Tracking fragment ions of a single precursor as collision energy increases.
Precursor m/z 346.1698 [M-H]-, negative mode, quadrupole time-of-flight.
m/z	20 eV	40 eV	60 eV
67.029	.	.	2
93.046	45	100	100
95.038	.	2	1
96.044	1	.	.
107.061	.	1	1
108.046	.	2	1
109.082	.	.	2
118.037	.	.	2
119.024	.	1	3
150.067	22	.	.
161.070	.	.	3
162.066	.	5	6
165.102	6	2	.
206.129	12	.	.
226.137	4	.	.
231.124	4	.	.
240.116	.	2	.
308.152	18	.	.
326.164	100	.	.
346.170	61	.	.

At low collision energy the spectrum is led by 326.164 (C17H20N5O2-); at high energy, 93.046 (C5H5N2-) takes over.
- Assign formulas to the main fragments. 326.164 C17H20N5O2-; 308.152 C17H18N5O-; 206.129 C11H16N3O-; 150.067 C7H8N3O-; 93.046 C5H5N2-
- Proposed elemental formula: C17H22FN5O2
- Enter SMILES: Cc1cc(CN2CC(F)CC2CN(C)C(=O)Nc2cccnc2)on1
